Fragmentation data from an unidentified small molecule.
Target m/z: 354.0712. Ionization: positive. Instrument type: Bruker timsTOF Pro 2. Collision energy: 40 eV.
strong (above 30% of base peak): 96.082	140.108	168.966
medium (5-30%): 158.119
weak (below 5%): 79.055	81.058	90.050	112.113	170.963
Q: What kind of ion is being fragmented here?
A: [M+H]+
Q: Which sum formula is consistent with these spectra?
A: C16H20BrNO3
Q: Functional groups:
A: carboxylic acid; amide; benzene ring; piperidine; aryl bromide
Q: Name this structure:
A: 3-{1-[2-(4-bromophenyl)acetyl]piperidin-3-yl}propanoic acid
Q: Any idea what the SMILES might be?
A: O=C(O)CCC1CCCN(C(=O)Cc2ccc(Br)cc2)C1
